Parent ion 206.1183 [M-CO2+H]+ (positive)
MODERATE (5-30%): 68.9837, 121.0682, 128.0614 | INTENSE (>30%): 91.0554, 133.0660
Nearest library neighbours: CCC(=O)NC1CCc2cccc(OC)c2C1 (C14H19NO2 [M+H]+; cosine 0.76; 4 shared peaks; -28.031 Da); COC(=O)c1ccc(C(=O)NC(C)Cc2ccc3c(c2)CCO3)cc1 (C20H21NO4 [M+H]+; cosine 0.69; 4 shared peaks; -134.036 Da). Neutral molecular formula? C13H15NO4. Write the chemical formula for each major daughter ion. 133.0660 C9H9O+, 91.0554 C7H7+. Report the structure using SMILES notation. Cc1ccccc1OCC(=O)NC1(C(=O)O)CC1. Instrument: Bruker timsTOF Pro 2. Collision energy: 20 eV.
